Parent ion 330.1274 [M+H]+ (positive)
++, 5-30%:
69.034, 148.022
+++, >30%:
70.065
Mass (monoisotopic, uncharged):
329.1198
Candidate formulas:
C17H19N3O2S (+1.0 ppm), C12H19F4N3OS (+4.9 ppm), C19H20ClNO2 (+5.7 ppm); 52 CHNOPSFCl formulas within 10 ppm
Identify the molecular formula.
C17H19N3O2S
Identify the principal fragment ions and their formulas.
148.022 C8H6NS+; 70.065 C4H8N+; 69.034 C4H5O+
The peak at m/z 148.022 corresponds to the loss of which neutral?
C9H14N2O2
Substructures:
amide; benzene ring; pyrrolidine; thiazole
Q: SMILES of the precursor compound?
O=C(NCc1nc2ccccc2s1)C1CCCN1C(=O)C1CC1
Instrument:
Bruker timsTOF Pro 2
CE:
60 eV
Collision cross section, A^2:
172.0
